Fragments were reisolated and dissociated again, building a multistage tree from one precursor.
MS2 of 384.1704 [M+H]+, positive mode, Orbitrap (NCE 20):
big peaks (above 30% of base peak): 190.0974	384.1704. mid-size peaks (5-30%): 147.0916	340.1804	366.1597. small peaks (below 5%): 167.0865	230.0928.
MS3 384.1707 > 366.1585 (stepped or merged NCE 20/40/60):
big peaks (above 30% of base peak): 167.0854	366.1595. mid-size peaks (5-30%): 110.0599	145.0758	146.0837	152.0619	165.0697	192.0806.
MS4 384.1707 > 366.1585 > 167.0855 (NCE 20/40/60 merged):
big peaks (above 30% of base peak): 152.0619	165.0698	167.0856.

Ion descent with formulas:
C24H22N3O2+ -(H2O)-> C24H20N3O+ -(C11H9N3O)-> C13H11+
{"formula": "C24H21N3O2", "smiles": "Cc1nc2cccc(C)n2c(=O)c1NC(=O)Cc1ccc(-c2ccccc2)cc1"}
